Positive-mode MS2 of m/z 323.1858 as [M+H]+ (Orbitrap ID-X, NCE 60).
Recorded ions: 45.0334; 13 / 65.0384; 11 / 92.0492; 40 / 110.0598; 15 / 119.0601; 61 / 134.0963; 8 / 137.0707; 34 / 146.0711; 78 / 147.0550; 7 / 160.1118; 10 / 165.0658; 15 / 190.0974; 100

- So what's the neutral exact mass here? 322.1794
- Precursor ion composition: C19H23N4O+
- What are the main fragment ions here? 190.0974 C10H12N3O+; 146.0711 C8H8N3+; 119.0601 C7H7N2+; 110.0598 C6H8NO+; 65.0384 C5H5+
- Any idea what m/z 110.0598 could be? C6H8NO+
- Mass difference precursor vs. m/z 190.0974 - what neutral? C9H11N
- Top-ranked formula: C19H22N4O
- Number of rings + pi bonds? 11
- Please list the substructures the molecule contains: amide; tertiary amine; benzene ring; pyrimidine
- Deduced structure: O=C(NCCN1CCc2ccccc2C1)c1cc(C2CC2)ncn1
